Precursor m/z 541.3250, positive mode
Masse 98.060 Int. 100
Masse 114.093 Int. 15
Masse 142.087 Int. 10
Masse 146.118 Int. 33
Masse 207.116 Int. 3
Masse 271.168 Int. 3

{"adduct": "[2M+H]+", "formula": "C13H22N2O4", "precursor_ion": "C26H45N4O8+", "smiles": "COCC1CC(OC)CN1C(=O)C1CCC(=O)N1C", "instrument": "Bruker timsTOF Pro 2", "collision_energy": "60 eV", "ccs": "244.4"}
